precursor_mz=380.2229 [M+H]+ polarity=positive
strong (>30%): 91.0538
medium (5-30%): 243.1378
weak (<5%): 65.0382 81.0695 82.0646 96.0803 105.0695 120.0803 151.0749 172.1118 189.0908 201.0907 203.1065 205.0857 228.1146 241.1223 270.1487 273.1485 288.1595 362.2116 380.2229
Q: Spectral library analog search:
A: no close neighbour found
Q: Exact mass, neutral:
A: 379.2147
Q: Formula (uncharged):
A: C24H29NO3
Q: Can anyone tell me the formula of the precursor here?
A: C24H30NO3+
Q: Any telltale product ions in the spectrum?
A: 91.0538 = benzyl/tropylium
Q: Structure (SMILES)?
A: COc1cc2c(cc1OC)C(=O)C(CC1CCN(Cc3ccccc3)CC1)C2
Q: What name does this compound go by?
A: donepezil
Q: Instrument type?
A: Orbitrap ID-X
Q: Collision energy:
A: NCE 45%
